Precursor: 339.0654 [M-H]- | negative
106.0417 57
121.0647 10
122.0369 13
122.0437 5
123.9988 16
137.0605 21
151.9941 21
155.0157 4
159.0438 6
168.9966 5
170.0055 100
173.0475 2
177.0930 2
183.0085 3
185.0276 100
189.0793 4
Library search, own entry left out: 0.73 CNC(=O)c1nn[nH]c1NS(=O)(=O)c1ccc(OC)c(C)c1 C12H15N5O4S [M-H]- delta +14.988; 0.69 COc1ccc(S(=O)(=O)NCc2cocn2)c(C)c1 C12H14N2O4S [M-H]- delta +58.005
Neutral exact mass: 340.0729
Possible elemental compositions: C17H13ClN4O2 (-0.1 ppm), C16H13N4O3P (+0.4 ppm), C14H16N2O6S (-0.7 ppm), C8H19Cl2FN4O5 (+3.0 ppm); 115 CHNOPSFCl formulas within 10 ppm
Based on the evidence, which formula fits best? C14H16N2O6S
Elucidated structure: CCc1oncc1NS(=O)(=O)c1ccc(OC)c(CC(=O)O)c1
Instrument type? Bruker timsTOF Pro 2
Energy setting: 40 eV
Collision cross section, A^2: 186.8
